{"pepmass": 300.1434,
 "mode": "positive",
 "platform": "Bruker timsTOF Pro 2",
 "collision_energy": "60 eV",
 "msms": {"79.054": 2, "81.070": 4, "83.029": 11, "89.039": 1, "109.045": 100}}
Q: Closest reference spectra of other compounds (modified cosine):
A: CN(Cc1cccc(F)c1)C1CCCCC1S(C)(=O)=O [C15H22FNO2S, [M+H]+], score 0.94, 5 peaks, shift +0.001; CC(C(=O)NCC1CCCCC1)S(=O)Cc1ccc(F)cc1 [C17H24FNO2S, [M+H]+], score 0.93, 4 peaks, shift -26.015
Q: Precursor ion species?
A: [M+H]+
Q: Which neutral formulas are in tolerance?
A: C15H22FNO2S (+2.0 ppm), C18H21NOS (+5.8 ppm), C15H17N5O2 (-7.0 ppm); 22 CHNOPSFCl formulas within 10 ppm
Q: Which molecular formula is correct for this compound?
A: C15H22FNO2S
Q: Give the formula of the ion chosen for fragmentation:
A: C15H23FNO2S+
Q: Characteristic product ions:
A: 109.045 = fluorobenzyl
Q: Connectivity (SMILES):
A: CCC(NCC1CCS(=O)(=O)CC1)c1ccccc1F
Q: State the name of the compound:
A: 4-({[1-(2-fluorophenyl)propyl]amino}methyl)-1lambda6-thiane-1,1-dione
